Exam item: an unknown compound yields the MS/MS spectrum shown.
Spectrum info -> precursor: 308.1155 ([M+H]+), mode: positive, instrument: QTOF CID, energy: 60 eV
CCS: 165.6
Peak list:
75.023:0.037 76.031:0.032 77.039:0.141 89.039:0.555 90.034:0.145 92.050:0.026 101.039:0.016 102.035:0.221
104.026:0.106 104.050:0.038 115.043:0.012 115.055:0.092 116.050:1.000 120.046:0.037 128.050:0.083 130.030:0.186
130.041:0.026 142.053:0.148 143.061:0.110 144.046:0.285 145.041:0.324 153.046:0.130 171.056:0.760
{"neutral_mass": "307.1069", "precursor_ion": "C16H14N5O2+", "fragments": "171.056 C10H7N2O+, 142.053 C9H6N2+, 102.035 C7H4N+, 90.034 C6H4N+, 89.039 C7H5+", "diagnostic_ions": "77.039 = phenyl", "formula": "C16H13N5O2", "rdbe": "13", "groups": "amide; benzene ring; pyridine; pyrazole", "smiles": "NC(=O)c1cccc(NC(=O)c2ccccc2-n2cccn2)n1"}
